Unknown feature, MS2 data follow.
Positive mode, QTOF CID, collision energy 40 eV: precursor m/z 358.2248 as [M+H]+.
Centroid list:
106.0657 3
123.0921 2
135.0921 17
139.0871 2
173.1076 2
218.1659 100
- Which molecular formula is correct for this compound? C19H27N5O2
- Please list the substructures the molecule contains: tertiary amine; pyridine; piperidine
- Connectivity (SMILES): c1(C2CCCO2)nnc(C2CCCCN2Cc2ccnc(N(C)C)c2)o1
